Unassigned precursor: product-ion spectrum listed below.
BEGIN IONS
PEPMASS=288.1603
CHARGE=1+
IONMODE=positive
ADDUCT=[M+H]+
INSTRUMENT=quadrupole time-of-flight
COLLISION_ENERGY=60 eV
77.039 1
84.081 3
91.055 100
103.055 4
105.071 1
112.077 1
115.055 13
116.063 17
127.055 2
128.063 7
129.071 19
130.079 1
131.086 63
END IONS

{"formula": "C17H21NO3", "smiles": "O=C(O)C1CCN(C(=O)C2CCCc3ccccc32)CC1"}
